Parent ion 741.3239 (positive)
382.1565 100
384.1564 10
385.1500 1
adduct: [2M+Na]+
formula: C19H25N3O2S
instrument: Bruker timsTOF Pro 2
collision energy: 20 eV
ccs: 276.2
